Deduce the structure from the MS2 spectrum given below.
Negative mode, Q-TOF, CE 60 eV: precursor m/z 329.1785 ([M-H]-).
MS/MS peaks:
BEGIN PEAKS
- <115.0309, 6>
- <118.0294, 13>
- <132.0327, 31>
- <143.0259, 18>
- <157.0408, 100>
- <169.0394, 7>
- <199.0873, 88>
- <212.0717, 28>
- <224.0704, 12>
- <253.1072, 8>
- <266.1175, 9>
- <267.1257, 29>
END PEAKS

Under [M-H]-, neutral M equals 329.1785 + 1.0073 = 330.1858 Da.
Got 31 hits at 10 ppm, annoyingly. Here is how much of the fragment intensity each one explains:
C18H23FN4O +0.6 ppm, 100%
C13H23F5N4 +4.5 ppm, 82%
C11H20F2N10 +5.2 ppm, 83%
m/z 212.0717 fits C11H8N4O- from C18H23FN4O but has no sub-formula in C11H20F2N10.
Highest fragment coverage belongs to C18H23FN4O, which deviates by +0.6 ppm and has RDBE 9.
Fragment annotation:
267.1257 C15H15N4O-, loss of C3H7F
266.1175 C15H14N4O-, loss of C3H8F
253.1072 C14H13N4O-, loss of C4H9F
224.0704 C12H8N4O-, loss of C6H14F
212.0717 C11H8N4O-, loss of C7H14F
118.0294 C7H4NO-, loss of C11H18FN3
Substructures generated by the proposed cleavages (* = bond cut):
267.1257 *CC(=O)Nc1cc(-c2nnc3n2CCCCC3)ccc1*
266.1175 *CC(=O)Nc1cc(-c2nnc3n2CCCCC3)ccc1*
253.1072 *C(=O)Nc1cc(-c2nnc3n2CCCCC3)ccc1*
Identified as C1CCCn2c(nnc2-c2ccc(F)c(NC(=O)CCCC)c2)C1 (molecular formula C18H23FN4O).
